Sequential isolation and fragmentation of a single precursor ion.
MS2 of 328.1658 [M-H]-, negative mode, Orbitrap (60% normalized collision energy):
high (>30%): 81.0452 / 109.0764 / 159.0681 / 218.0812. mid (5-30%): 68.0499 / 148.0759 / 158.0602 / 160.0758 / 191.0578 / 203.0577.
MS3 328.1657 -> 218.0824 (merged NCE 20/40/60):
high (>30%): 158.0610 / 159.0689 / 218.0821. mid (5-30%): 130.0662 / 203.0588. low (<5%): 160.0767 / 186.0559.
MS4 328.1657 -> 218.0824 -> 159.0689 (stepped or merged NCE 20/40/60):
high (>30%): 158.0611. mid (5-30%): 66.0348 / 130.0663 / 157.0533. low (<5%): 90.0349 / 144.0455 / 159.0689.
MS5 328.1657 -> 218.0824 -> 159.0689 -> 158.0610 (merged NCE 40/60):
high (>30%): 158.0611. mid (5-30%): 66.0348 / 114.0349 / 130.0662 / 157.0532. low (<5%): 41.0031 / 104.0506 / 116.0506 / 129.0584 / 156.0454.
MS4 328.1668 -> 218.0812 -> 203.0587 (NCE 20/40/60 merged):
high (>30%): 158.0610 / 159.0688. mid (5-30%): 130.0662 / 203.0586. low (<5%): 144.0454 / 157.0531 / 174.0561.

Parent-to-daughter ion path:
C18H22N3O3- -(C6H10N2)-> C12H12NO3- -(C2H3O2)-> C10H9NO- -(H)-> C10H8NO-
C18H22N3O3- -(C6H10N2)-> C12H12NO3- -(CH3)-> C11H9NO3-
Q: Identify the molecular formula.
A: C18H23N3O3
Q: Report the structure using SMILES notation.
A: CCn1cc(C2C(C(=O)OC)=C(C)NC3=C2C(=O)CCC3)c(C)n1
Q: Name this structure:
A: methyl 4-(1-ethyl-3-methyl-1H-pyrazol-4-yl)-2-methyl-5-oxo-1,4,5,6,7,8-hexahydro-3-quinolinecarboxylate
